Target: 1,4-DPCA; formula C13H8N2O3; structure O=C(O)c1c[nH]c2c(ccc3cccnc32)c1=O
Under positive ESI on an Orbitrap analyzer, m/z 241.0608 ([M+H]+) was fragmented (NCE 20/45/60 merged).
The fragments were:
241.061 999
195.056 646
223.051 617
167.061 547
140.050 419
179.061 78
185.071 31
